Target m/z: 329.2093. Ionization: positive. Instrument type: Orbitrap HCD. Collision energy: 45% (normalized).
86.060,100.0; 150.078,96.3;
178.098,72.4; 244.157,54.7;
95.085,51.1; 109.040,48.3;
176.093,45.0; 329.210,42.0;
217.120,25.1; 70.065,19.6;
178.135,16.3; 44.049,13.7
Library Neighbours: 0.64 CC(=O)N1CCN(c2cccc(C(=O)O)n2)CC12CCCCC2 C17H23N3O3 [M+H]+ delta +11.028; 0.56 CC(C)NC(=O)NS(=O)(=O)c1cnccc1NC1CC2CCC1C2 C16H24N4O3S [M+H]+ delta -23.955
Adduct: [M+H]+
Candidate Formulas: C9H26ClFN10 (+1.8 ppm), C15H29N4O2P (-2.4 ppm), C17H24N6O (+2.6 ppm), C13H29FN2O6 (+3.2 ppm), C17H32N2S2 (+4.1 ppm); 12 CHNOPSFCl formulas within 5 ppm
Formula: C17H24N6O
Precursor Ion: C17H25N6O+
Fragments: 244.157 C13H18N5+, 217.120 C10H13N6+, 176.093 C8H10N5+, 150.078 C6H8N5+, 95.085 C7H11+, 86.060 C4H8NO+, 70.065 C4H8N+, 44.049 C2H6N+
Rdbe: 9
Smiles: CC(=O)N1CCN(c2ncnc3c2cnn3C)CC12CCCCC2
